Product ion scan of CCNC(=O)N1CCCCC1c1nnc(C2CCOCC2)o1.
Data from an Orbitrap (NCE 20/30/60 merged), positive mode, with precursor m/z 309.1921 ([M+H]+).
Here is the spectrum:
{55.054, 7} {67.054, 4} {69.008, 3} {82.065, 46} {84.081, 4} {94.065, 7} {109.076, 17} {110.060, 4} {137.071, 27} {138.079, 11} {151.087, 6} {152.082, 22} {165.102, 56} {166.110, 19} {167.118, 2} {180.113, 100} {197.139, 3} {291.182, 2} {309.192, 33}
